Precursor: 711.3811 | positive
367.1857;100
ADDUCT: [2M+Na]+
FORMULA: C17H24N6O2
PRECURSOR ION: C34H48N12NaO4+
RDBE: 9
INSTRUMENT: Bruker timsTOF Pro 2
COLLISION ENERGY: 40 eV
CCS: 264.0
